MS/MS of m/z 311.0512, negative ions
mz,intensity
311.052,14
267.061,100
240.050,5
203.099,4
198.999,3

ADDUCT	[M-H]-
CANDIDATE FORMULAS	C13H13FN2O4S (+1.5 ppm), C15H15Cl2FN2 (-3.7 ppm), C16H12N2O3S (+5.2 ppm), C15H14ClFO4 (+6.4 ppm), C21H12OS (-7.7 ppm); 75 CHNOPSFCl formulas within 10 ppm
FORMULA	C13H13FN2O4S
SMILES	CC1(C(=O)O)CCN(S(=O)(=O)c2ccc(F)cc2C#N)C1
INSTRUMENT	Bruker timsTOF Pro 2
COLLISION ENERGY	20 eV
CCS	162.6
